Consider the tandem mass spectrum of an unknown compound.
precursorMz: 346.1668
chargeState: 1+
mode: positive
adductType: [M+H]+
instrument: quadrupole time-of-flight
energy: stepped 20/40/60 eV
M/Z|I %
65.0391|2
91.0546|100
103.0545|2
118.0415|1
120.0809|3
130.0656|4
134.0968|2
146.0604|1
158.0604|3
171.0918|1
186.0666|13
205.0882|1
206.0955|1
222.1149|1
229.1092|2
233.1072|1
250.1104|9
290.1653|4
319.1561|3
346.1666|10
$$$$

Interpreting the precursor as [M+H]+ gives M = 346.1668 - 1.0073, i.e. 345.1595 Da.
Accurate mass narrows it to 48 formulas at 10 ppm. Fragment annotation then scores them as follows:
C12H21ClFN9 +0.8 ppm, 94%
C20H19N5O +1.6 ppm, 99%
C17H20FN5O2 -1.7 ppm, 96%
Of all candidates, C20H19N5O explains the product ions best (+1.6 ppm, RDBE 14).
Breaking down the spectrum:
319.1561 C19H19N4O+, loss of hydrogen cyanide (CHN)
250.1104 C14H12N5+, loss of C6H8O
186.0666 C10H8N3O+, loss of C10H12N2
130.0656 C9H8N+, loss of C11H12N4O
91.0546 C7H7+, loss of C13H13N5O; benzyl/tropylium
These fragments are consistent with 1-benzyl-N-[4-(1-cyano-1-methylethyl)phenyl]-1H-1,2,3-triazole-4-carboxamide, C20H19N5O (c1(C(C)(C)C#N)ccc(NC(=O)c2cn(Cc3ccccc3)nn2)cc1).
Isomers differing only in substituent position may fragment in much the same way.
